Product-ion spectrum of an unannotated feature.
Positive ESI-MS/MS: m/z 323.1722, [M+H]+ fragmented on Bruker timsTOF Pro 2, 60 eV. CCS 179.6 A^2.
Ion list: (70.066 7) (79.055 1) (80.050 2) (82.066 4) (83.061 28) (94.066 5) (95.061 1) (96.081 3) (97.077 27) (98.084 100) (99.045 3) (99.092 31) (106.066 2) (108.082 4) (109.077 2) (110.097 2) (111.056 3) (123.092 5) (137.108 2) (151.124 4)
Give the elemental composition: C15H22N4O4. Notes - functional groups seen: carboxylic acid; amide; tertiary amine; piperazine. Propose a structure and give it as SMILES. Cc1cc(NC(=O)CN2CCN(C(C(=O)O)C3CC3)CC2)no1.
